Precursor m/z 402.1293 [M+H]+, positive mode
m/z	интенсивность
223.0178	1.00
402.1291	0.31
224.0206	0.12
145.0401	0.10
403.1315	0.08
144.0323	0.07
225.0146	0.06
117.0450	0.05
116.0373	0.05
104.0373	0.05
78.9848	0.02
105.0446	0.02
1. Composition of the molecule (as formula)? C20H20FN3O3S
2. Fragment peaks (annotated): 145.0401 C8H5N2O+, 144.0323 C8H4N2O+, 117.0450 C7H5N2+, 116.0373 C7H4N2+
3. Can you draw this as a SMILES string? c1ccn2c(S(C)(=O)=O)nc(C(=O)N3CCCC3Cc3cccc(F)c3)c2c1
4. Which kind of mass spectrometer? Bruker timsTOF Pro 2
5. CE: stepped 20/40/60 eV
6. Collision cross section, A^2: 187.7
